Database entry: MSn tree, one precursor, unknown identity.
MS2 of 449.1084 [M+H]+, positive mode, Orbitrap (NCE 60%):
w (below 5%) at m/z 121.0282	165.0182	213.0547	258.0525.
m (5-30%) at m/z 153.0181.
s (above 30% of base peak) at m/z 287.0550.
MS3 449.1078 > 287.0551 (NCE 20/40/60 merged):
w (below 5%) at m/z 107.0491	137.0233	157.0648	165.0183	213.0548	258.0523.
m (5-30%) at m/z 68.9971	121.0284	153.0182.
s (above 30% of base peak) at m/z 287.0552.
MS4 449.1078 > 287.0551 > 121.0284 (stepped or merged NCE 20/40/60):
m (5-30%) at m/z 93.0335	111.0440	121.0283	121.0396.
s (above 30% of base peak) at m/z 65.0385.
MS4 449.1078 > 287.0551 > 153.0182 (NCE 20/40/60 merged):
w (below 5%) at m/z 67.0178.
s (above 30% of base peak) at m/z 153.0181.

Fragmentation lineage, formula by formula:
C21H21O11+ -(C6H10O5)-> C15H11O6+
{"formula": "C21H20O11", "class": "Flavonoids / Flavonoid glycosides", "np_class": "Shikimates and Phenylpropanoids > Flavonoids > Flavonols", "smiles": "O=c1c(O)c(-c2ccc(O)cc2)oc2cc(OC3OC(CO)C(O)C(O)C3O)cc(O)c12"}
